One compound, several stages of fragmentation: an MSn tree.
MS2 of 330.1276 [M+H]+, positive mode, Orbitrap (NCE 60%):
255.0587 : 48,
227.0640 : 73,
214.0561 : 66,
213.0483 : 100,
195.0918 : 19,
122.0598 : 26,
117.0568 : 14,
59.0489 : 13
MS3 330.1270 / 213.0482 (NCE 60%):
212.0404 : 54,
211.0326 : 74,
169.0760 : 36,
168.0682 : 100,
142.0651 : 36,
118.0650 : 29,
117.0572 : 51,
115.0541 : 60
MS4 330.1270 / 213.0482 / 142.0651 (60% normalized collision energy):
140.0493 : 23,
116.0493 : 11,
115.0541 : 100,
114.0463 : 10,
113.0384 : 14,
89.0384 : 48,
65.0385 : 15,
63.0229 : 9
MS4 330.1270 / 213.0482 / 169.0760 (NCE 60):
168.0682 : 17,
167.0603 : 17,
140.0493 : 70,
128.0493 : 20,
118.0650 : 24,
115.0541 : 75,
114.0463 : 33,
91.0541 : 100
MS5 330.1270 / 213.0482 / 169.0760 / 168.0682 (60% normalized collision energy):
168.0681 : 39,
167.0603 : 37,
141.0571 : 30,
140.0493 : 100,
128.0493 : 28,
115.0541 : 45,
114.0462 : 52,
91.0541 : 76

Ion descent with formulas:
C17H20N3O2S+, minus C5H11NO2 gives C12H9N2S+, minus CS gives C11H9N2+, minus H gives C11H8N2+
Determine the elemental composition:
C17H19N3O2S
Molecular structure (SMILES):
c1c(-c2ccccc2)nc2scc(CCC(=O)NCCOC)n12
